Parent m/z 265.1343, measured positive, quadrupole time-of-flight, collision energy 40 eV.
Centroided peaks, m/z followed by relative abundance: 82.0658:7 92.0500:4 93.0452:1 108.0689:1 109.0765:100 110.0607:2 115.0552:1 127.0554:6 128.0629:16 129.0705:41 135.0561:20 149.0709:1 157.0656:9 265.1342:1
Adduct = [M+H]+
Neutral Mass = 264.1263
Candidate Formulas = C17H16N2O (+2.9 ppm), C15H21O2P (-3.4 ppm), C13H22ClFO2 (-8.4 ppm); 15 CHNOPSFCl formulas within 10 ppm
Formula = C17H16N2O
Groups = amide; benzene ring; pyridine
Smiles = Cc1cncc(NC(=O)C2C3Cc4ccccc4C32)c1
